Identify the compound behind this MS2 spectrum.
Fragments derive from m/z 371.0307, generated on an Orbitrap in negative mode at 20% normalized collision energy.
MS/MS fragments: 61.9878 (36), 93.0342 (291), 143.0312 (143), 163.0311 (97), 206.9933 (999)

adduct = [M-H]-
neutral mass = 372.0392
fragments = 206.9933 C7H5F2O3S-, 163.0311 C8H4FN2O-, 143.0312 C7H5F2O-, 93.0342 C6H5O-
formula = C15H11F3N2O4S
groups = lactam; aniline nitrogen; sulfonamide; benzene ring; aryl fluoride
smiles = O=C1CN(S(=O)(=O)c2ccccc2OC(F)F)c2cccc(F)c2N1
name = 4-[2-(difluoromethoxy)benzenesulfonyl]-8-fluoro-1,2,3,4-tetrahydroquinoxalin-2-one
